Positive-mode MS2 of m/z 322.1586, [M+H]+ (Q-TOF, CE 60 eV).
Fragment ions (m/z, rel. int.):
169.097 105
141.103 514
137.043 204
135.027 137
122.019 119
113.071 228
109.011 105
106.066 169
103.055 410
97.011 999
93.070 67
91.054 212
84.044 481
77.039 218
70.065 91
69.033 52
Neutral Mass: 321.1511
Precursor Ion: C16H24N3O2S+
Fragments: 141.103 C7H13N2O+, 97.011 C5H5S+, 84.044 C4H6NO+
Formula: C16H23N3O2S
Rdbe: 7
Groups: imide, tertiary amine, urea, pyrrolidine, thiophene
Smiles: CC1(C)NC(=O)N(CCCN2CCCC2c2ccsc2)C1=O
